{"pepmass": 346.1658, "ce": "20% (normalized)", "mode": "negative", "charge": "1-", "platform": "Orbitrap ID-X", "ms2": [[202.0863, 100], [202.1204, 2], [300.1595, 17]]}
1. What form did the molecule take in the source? [M+HCOO]-
2. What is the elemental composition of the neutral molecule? C18H23NO3
3. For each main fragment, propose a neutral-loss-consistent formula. 300.1595 C18H22NO3-, 202.0863 C12H12NO2-
4. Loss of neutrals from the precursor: CH2O2 (formic acid from the adduct) to 300.1595
5. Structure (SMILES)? Cc1ccc(C)c(NC(=O)C2CC(=O)OC23CCCCC3)c1
6. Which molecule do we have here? N-(2,5-dimethylphenyl)-2-oxo-1-oxaspiro[4.5]decane-4-carboxamide
